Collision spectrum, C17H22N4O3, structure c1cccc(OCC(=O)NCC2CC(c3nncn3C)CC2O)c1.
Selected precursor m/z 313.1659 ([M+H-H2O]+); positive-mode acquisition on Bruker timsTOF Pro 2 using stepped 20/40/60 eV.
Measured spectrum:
Intense (over 30%): 120.045 [C7H6NO+], 313.167 [C17H21N4O2+] | Moderate (5 to 30%): 92.051 [C6H6N+], 121.039 [C6H5N2O+], 188.071 [C11H10NO2+], 271.120 [C14H15N4O2+] | Faint (up to 5%): 94.066 [C6H8N+], 162.092 [C10H12NO+]
